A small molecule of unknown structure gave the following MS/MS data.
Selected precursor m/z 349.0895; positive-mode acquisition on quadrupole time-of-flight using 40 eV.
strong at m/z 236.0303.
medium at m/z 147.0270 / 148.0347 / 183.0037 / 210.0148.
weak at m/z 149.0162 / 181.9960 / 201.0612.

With [M+H]+ as the ion type, we get M = 349.0895 - 1.0073 = 348.0822.
Formula: C16H17ClN4OS, +3.1 ppm, RDBE 10 (one of 115 candidates at 10 ppm).
Annotated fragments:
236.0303 C12H11ClNS+, loss of C4H7N3O
210.0148 C10H9ClNS+, loss of C6H9N3O
Substructure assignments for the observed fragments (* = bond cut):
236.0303 *C(C)c1nc(-c2ccc(Cl)cc2)c(C)s1
210.0148 *c1nc(-c2ccc(Cl)cc2)c(C)s1
In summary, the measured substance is Cc1nc(CNC(C)c2nc(-c3ccc(Cl)cc3)c(C)s2)no1, of composition C16H17ClN4OS.
